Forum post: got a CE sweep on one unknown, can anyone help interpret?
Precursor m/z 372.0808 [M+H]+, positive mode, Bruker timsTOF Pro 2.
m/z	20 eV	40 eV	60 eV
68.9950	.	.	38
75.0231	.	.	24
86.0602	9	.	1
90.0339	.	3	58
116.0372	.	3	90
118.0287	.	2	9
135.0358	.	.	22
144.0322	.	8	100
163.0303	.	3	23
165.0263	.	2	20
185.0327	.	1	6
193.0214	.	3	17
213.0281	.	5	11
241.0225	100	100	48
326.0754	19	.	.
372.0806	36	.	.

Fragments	326.0754 C14H11F3N3O3+; 241.0225 C10H4F3N2O2+; 213.0281 C9H4F3N2O+; 165.0263 C8H3F2N2+; 116.0372 C7H4N2+; 90.0339 C6H4N+; 75.0231 C6H3+; 68.9950 CF3+
Formula	C15H12F3N3O5
Smiles	O=C(O)C1CN(C(=O)c2ccc(-c3noc(C(F)(F)F)n3)cc2)CCO1
